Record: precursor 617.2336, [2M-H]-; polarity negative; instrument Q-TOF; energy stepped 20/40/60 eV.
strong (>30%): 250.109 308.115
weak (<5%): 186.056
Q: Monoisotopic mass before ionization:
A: 309.1212
Q: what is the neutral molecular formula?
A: C15H19NO6
Q: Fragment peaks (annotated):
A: 308.115 C15H18NO6-, 250.109 C13H16NO4-
Q: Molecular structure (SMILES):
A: COC1CN(C(=O)c2cccc(OCC(=O)O)c2)CC1OC
